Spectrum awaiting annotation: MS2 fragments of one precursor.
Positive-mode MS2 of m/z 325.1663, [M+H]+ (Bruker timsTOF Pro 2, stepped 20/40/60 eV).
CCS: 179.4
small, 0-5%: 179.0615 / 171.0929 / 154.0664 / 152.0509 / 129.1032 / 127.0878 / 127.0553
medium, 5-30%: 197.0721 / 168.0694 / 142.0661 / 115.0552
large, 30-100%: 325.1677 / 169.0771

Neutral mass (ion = [M+H]+): 325.1663 - 1.0073 = 324.1590 Da.
Candidate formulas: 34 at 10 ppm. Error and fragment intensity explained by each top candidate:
C9H22FN8O2P +0.9 ppm, 85%
C18H20N4O2 +1.2 ppm, 100%
C11H17FN10O +6.0 ppm, 99%
best_formula=C18H20N4O2 ppm_error=+1.2 rdbe=11
Consistent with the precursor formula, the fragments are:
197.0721 C12H9N2O+, loss of C6H12N2O
171.0929 C11H11N2+, loss of C7H10N2O2
169.0771 C11H9N2+, loss of C7H12N2O2
168.0694 C11H8N2+, loss of C7H13N2O2
154.0664 C11H8N+, loss of C7H13N3O2
Suggested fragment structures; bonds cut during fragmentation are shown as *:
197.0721 *C(=O)c1ccnc(-c2ccccc2)c1N
171.0929 *c1ccnc(-c2ccccc2)c1N
169.0771 *c1ccnc(-c2ccccc2)c1N
168.0694 *c1ccnc(-c2ccccc2)c1N
Compound: n1ccc(C(=O)N(C)C2CCN(C)C2=O)c(N)c1-c1ccccc1; Formula: C18H20N4O2
